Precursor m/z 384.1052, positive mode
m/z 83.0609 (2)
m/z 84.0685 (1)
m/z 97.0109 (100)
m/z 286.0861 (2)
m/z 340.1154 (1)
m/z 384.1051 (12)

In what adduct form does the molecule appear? [M+H]+. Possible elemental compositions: C16H21N3O4S2 (+1.5 ppm), C10H24Cl2FN5O3S (+4.8 ppm), C12H17N9O2S2 (+8.5 ppm); 143 CHNOPSFCl formulas within 10 ppm. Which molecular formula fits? C16H21N3O4S2. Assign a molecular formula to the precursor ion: C16H22N3O4S2+. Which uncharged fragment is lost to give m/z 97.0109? C11H17N3O4S. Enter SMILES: CCn1cc(S(=O)(=O)N2CCN(Cc3cccs3)CC2)cc1C(=O)O. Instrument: Bruker timsTOF Pro 2. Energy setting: stepped 20/40/60 eV. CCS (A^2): 189.7.
